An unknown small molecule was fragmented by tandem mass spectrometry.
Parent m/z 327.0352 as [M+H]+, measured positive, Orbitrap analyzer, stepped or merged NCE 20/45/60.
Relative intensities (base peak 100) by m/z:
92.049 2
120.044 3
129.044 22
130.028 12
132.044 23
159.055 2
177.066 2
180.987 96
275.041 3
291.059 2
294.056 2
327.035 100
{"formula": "C17H11ClN2OS", "smiles": "n1c(Cc2csc3ccc(Cl)cc23)[nH]c2ccccc2c1=O"}
